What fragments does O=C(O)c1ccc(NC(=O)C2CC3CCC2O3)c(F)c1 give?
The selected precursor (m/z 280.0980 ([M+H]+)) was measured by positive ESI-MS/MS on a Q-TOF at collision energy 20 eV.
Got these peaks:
+++ (above 30% of base peak)	79.0553 / 97.0653 [C6H9O+] / 138.0357 [C7H5FNO+]
++ (5-30%)	77.0392 / 81.0348 / 81.0701 [C6H9+] / 125.0601 [C7H9O2+] / 182.0255 [C8H5FNO3+] / 262.0884 [C14H13FNO3+] / 280.0988 [C14H15FNO4+]
+ (below 5%)	95.0508 / 107.0492 [C7H7O+] / 110.0409 [C6H5FN+] / 154.0320 [C7H5FNO2+] / 156.0469 [C7H7FNO2+] / 234.0932 [C13H13FNO2+]
CCS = 164.5
